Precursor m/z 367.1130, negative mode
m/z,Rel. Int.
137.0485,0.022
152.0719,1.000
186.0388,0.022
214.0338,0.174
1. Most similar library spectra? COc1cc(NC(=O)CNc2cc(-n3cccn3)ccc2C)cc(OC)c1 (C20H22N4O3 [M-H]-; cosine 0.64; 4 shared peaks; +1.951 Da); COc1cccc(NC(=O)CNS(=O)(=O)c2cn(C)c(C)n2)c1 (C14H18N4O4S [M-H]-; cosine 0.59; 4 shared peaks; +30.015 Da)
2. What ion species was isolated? [M-H]-
3. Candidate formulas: C12H19ClF6N4 (+0.1 ppm), C20H18ClFN4 (-0.3 ppm), C18H14F2N6O (+1.5 ppm), C14H19F3N2O6 (+2.1 ppm), C20H20N2O3S (+2.2 ppm); 60 CHNOPSFCl formulas within 5 ppm
4. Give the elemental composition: C20H20N2O3S
5. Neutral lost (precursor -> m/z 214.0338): C8H11NO2
6. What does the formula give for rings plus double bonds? 12
7. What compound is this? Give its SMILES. C(NC(=O)Nc1cc(OC)cc(OC)c1)c1ccccc1-c1ccsc1
8. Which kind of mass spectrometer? Orbitrap ID-X
9. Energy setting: NCE 20
